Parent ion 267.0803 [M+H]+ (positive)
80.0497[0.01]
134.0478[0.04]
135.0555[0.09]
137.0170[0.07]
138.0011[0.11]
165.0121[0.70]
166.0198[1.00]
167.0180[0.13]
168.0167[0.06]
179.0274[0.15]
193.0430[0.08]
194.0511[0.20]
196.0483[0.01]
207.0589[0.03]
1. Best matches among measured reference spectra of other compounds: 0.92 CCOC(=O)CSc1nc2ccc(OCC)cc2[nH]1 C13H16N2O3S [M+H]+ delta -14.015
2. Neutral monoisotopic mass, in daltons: 266.0725
3. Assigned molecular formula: C12H14N2O3S
4. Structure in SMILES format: CCOc1ccc2[nH]c(SCC(=O)OC)nc2c1
5. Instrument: Bruker timsTOF Pro 2
6. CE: 40 eV
7. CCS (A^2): 159.6
